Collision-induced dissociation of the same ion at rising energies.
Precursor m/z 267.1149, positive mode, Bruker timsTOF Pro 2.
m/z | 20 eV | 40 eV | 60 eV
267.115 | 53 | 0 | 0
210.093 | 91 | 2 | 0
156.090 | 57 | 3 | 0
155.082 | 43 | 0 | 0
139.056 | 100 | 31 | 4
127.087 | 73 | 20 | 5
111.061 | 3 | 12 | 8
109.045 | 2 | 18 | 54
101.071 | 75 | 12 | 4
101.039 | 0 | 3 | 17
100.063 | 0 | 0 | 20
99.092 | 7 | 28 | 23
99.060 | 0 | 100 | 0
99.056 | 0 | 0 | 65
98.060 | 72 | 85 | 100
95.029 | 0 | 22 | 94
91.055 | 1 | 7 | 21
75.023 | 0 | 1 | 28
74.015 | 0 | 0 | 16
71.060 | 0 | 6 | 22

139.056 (C8H8FO+) is most intense at low collision energy but is overtaken by 98.060 (C5H8NO+) at high collision energy.
- Which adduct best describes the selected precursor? [M+H]+
- Peak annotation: 210.093 C11H13FNO2+, 156.090 C7H12N2O2+, 139.056 C8H8FO+, 127.087 C6H11N2O+, 111.061 C7H8F+, 109.045 C7H6F+, 101.071 C4H9N2O+, 101.039 C8H5+
- What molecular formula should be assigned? C13H15FN2O3
- Structure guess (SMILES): CC(Oc1cccc(F)c1)C(=O)N1CCNC(=O)C1
- What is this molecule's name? 4-[2-(3-fluorophenoxy)propanoyl]piperazin-2-one
